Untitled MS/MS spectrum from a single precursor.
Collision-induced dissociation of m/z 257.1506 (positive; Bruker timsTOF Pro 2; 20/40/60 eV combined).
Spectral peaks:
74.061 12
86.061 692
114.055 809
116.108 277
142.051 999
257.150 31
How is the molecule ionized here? [M+H]+. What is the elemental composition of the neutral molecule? C12H20N2O4. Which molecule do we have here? 4-[2-(6-methyl-1,4-oxazepan-4-yl)-2-oxoethyl]morpholin-3-one. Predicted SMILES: C1OCCN(CC(=O)N2CCOCC(C)C2)C1=O.
